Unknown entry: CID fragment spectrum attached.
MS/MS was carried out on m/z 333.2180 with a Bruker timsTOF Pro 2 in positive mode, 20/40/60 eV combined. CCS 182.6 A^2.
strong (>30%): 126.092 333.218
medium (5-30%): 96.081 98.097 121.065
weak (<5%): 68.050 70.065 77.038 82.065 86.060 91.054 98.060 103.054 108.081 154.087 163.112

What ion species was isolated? [M+H]+
Loss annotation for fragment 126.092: C12H17NO2
Formula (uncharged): C19H28N2O3
Can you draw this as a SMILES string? CC(C)Oc1ccc(CCNC(=O)C2(N3CCOCC3)CC2)cc1
